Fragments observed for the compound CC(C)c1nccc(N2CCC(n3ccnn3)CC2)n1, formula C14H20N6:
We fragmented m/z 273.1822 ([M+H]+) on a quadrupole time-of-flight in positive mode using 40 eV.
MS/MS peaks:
107.0609|16 C6H7N2+
122.0843|59 C7H10N2+
150.1033|100 C8H12N3+
162.1030|60 C9H12N3+
163.1122|35 C9H13N3+
176.1186|34 C10H14N3+
190.1343|23 C11H16N3+
204.1500|83 C12H18N3+
CCS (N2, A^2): 162.9
